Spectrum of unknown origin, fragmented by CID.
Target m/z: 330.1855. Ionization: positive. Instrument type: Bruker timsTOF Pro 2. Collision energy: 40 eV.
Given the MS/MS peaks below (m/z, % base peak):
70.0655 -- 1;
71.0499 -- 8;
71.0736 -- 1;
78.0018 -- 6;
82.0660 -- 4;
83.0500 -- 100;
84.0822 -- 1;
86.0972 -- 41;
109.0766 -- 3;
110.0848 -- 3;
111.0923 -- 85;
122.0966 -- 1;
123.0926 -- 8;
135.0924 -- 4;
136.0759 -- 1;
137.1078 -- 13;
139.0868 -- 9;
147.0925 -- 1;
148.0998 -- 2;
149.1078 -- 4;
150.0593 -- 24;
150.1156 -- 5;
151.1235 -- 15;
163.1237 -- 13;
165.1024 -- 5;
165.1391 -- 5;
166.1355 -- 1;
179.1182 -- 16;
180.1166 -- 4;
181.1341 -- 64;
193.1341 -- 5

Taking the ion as [M+H]+, the neutral mass is 330.1855 - 1.0073 = 329.1782 Da.
Formula: C15H27N3O3S, +2.8 ppm, RDBE 4 (one of 31 candidates at 10 ppm).
Going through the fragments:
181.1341 C10H17N2O+, loss of C5H11NO2S
179.1182 C10H15N2O+, loss of C5H13NO2S
151.1235 C9H15N2+, loss of C6H13NO3S
150.0593 C5H12NO2S+, loss of C10H16N2O
137.1078 C8H13N2+, loss of C7H15NO3S
111.0923 C6H11N2+, loss of C9H17NO3S
83.0500 C5H7O+, loss of C10H21N3O2S
For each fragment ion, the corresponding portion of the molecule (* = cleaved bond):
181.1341 *C1CCOC1c1c(C)nn(C)c1C
179.1182 *C1CCOC1c1c(C)nn(C)c1C
150.0593 *CNS(=O)(=O)CC(C)C
111.0923 *c1c(C)nn(C)c1C
Record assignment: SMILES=Cc1nn(C)c(C)c1C1OCCC1CNS(=O)(=O)CC(C)C; formula=C15H27N3O3S
